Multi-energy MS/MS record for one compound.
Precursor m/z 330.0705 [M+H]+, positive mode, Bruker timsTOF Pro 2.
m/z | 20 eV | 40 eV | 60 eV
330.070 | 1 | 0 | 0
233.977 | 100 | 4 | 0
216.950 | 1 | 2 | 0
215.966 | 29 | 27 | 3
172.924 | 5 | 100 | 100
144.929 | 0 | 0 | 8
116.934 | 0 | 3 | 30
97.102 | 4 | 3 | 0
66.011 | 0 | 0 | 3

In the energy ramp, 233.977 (C7H9BrNO3+) starts as the base peak and 172.924 (C5H2BrO2+) ends as it.
Question: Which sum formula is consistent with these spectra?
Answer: C14H20BrNO3
Question: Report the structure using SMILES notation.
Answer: C1(OCCNC(=O)c2ccc(Br)o2)CCCCC1C
